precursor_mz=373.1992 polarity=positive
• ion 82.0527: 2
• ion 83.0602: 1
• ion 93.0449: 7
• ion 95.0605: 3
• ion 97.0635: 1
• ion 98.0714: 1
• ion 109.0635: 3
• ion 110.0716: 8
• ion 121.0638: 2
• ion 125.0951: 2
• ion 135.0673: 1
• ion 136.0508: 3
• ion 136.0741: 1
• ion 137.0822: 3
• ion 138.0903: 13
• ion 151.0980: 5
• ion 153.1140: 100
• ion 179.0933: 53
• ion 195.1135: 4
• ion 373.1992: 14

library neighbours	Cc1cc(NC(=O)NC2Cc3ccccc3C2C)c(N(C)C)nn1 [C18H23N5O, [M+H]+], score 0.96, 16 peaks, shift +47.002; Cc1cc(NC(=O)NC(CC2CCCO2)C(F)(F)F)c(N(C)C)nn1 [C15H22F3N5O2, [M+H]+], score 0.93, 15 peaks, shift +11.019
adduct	[M+H]+
formula	C18H24N6O3
smiles	COc1ccc(C2OCCC2NC(=O)Nc2cc(C)nnc2N(C)C)cn1
name	rac-1-[3-(dimethylamino)-6-methylpyridazin-4-yl]-3-[(2R,3S)-2-(6-methoxypyridin-3-yl)oxolan-3-yl]urea
instrument	Bruker timsTOF Pro 2
collision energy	20/40/60 eV combined
ccs	183.7
